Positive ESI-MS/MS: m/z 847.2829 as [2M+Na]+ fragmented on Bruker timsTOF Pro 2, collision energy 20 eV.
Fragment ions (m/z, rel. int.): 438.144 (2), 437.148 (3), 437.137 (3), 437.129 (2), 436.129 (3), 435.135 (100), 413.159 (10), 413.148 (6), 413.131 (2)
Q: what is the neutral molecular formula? C22H24N2O4S.
